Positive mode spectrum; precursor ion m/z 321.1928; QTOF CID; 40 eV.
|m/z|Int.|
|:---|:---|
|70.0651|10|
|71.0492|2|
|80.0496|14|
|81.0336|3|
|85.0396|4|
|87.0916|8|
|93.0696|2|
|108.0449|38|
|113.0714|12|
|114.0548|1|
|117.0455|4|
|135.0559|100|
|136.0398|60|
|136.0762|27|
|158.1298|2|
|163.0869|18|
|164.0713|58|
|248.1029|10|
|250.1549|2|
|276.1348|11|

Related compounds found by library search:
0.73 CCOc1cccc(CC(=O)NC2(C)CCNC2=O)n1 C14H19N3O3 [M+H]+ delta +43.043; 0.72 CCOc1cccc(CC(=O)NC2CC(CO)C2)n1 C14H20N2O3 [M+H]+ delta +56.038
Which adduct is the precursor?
[M+H]+
Possible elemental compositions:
C16H24N4O3 (+2.1 ppm), C14H29N2O4P (-3.0 ppm), C10H25N8O2P (+5.4 ppm); 19 CHNOPSFCl formulas within 10 ppm
Neutral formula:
C16H24N4O3
2D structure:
CCNC(=O)N1CCC(NC(=O)Cc2cccc(OCC)n2)C1
